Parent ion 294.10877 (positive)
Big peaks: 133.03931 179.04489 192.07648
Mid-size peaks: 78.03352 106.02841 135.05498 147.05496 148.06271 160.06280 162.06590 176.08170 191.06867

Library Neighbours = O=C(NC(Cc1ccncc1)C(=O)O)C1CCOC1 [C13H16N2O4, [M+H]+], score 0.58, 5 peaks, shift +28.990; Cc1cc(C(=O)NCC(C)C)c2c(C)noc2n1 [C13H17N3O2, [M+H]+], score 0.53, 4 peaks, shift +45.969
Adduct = [M+H]+
Formula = C13H15N3O5
Groups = carboxylic acid; amide; alcohol; pyridine
Smiles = Cc1cc(C(=O)NCC(C)(O)C(=O)O)c2c(C)noc2n1
Instrument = Orbitrap ID-X
Collision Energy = NCE 60
